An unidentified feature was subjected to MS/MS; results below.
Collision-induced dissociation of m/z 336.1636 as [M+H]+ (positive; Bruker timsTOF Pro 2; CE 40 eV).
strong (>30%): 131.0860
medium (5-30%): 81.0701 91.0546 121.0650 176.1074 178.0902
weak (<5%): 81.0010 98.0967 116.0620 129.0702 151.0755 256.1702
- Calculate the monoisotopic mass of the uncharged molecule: 335.1555
- formula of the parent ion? C18H26NO3S+
- Top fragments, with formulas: 131.0860 C10H11+, 121.0650 C8H9O+, 81.0701 C6H9+
- formula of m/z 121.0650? C8H9O+
- Anyone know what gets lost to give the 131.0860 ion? C8H15NO3S
- Any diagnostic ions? 91.0546 = benzyl/tropylium
- what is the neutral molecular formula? C18H25NO3S
- Unsaturation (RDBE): 7
- Anyone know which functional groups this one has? amide, sulfone, benzene ring
- Canonical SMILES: CS(=O)(=O)C1CCCC(NC(=O)C2CCCc3ccccc32)C1
- What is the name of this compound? N-(3-methanesulfonylcyclohexyl)-1,2,3,4-tetrahydronaphthalene-1-carboxamide
